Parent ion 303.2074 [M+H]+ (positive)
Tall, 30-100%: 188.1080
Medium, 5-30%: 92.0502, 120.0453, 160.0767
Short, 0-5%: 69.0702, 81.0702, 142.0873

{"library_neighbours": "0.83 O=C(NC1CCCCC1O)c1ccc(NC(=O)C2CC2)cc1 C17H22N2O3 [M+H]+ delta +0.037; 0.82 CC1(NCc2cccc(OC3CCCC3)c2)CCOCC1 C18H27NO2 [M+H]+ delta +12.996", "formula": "C18H26N2O2", "smiles": "O=C(c1ccc(NCC2CCC2)cc1)N1CCC(CO)CC1", "instrument": "Bruker timsTOF Pro 2", "collision_energy": "40 eV", "ccs": "183.2"}
